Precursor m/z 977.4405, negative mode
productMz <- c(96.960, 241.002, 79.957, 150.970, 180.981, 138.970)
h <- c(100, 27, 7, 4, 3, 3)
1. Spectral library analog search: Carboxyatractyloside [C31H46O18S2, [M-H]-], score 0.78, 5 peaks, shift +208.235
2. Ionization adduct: [M-H]-
3. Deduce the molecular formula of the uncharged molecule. C46H74O20S
4. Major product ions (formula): 241.002 C6H9O8S-, 150.970 C3H3O5S-, 96.960 HO4S-, 79.957 O3S-
5. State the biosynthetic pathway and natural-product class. Terpenoids / Triterpenoids / Dammarane and Protostane triterpenoids
6. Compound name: Bacopaside I
7. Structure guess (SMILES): CC(C)=CC1COC23CC4(CO2)C(CCC2C5(C)CCC(OC6OCC(O)C(OC7OC(COS(=O)(=O)O)C(O)C(O)C7O)C6OC6OC(CO)C(O)C6O)C(C)(C)C5CCC24C)C3C1(C)O
8. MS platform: Orbitrap ID-X
9. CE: merged NCE 20/60
